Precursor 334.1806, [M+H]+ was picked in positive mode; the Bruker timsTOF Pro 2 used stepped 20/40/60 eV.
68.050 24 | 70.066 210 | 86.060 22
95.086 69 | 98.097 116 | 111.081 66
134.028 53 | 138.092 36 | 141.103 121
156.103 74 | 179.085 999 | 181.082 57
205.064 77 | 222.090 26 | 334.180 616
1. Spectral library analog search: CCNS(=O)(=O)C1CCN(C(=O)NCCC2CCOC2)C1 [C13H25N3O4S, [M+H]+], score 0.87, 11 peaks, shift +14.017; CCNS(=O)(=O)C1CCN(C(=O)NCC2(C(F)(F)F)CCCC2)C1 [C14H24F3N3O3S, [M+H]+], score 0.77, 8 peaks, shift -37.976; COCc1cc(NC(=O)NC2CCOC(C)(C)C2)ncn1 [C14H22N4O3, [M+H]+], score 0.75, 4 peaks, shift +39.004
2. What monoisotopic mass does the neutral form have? 333.1722
3. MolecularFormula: C14H27N3O4S
4. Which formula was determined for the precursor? C14H28N3O4S+
5. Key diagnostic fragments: 70.066 = pyrrolinium (proline/pyrrolidine immonium)
6. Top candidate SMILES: N(CC)S(=O)(=O)C1CCN(C(=O)NCCC2CCCCO2)C1
7. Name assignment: 3-(ethylsulfamoyl)-N-[2-(oxan-2-yl)ethyl]pyrrolidine-1-carboxamide
